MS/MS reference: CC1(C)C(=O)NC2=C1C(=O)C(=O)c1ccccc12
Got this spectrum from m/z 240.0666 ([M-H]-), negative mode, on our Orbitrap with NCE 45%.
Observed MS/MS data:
225.0423 / 100 = C13H7NO3-; 224.0346 / 45 = C13H6NO3-; 240.0658 / 7 = C14H10NO3-; 184.0760 / 4 = C12H10NO-; 239.0582 / 3; 211.0267 / 2 = C12H5NO3-
